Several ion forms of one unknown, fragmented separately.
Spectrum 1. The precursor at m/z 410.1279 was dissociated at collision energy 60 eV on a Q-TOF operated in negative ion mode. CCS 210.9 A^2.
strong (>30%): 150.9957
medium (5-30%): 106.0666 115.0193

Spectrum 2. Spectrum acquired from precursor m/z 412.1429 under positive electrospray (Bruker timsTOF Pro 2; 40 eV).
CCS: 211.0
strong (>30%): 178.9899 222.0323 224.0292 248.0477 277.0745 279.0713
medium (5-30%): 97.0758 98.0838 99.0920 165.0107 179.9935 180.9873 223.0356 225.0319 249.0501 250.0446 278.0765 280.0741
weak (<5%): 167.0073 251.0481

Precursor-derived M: 411.1352 from 410.1279 as [M-H]-; 411.1356 from 412.1429 as [M+H]+.
Question: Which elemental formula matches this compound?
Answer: C22H22ClN3O3
Question: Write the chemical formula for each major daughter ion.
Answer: from the [M+H]+ precursor, 277.0745 C14H14ClN2O2+; 248.0477 C13H11ClNO2+; 222.0323 C11H9ClNO2+; 178.9899 C9H4ClO2+; 99.0920 C5H11N2+
Question: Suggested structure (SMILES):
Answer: Cc1ccc(NC(=O)CN2CCN(C(=O)c3cc4cc(Cl)ccc4o3)CC2)cc1
Question: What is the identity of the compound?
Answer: 2-[4-(5-chloro-1-benzofuran-2-carbonyl)piperazin-1-yl]-N-(4-methylphenyl)acetamide
